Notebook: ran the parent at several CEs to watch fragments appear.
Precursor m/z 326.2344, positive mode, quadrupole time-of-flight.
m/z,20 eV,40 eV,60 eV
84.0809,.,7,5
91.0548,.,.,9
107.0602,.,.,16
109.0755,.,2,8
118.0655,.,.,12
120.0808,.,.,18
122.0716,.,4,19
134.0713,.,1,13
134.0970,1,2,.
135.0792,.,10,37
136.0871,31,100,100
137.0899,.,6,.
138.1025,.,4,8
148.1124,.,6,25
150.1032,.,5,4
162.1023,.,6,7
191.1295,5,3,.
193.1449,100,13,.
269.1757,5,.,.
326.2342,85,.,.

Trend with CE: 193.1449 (C10H17N4+) dominant early, 136.0871 (C7H10N3+) dominant late.
Question: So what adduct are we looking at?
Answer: [M+H]+
Question: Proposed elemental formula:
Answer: C19H27N5
Question: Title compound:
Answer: N-ethyl-2-methyl-N-{[2-(4-methylpiperazin-1-yl)pyrimidin-5-yl]methyl}aniline
Question: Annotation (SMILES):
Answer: CCN(Cc1cnc(N2CCN(C)CC2)nc1)c1ccccc1C
